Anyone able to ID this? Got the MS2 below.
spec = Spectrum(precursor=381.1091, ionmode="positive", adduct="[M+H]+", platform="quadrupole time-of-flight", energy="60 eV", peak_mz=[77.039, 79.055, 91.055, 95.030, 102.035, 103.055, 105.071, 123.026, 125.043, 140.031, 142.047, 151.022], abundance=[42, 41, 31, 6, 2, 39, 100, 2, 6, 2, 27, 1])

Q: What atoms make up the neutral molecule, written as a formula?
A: C18H18F2N2O3S
Q: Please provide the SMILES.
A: Cc1ccc(S(=O)(=O)NC2CCN(c3c(F)cccc3F)C2=O)c(C)c1
